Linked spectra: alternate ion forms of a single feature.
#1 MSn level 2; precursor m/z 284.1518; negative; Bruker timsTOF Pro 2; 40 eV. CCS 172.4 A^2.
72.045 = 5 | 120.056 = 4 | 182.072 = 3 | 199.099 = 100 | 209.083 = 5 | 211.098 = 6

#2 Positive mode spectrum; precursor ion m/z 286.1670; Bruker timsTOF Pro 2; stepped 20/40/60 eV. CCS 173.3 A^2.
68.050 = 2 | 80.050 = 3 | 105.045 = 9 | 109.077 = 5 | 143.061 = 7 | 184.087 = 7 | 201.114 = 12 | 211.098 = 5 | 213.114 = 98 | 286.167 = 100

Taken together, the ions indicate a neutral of 285.1591 from 284.1518 as [M-H]-; 285.1597 from 286.1670 as [M+H]+.
{"formula": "C15H19N5O", "fragments": "from the [M-H]- precursor, 211.098 C12H11N4-, 209.083 C12H9N4-, 199.099 C11H11N4-, 120.056 C6H6N3-, 72.045 C3H6NO-", "smiles": "CNC(=O)CCNc1nc(-c2ccncc2)nc(C)c1C"}
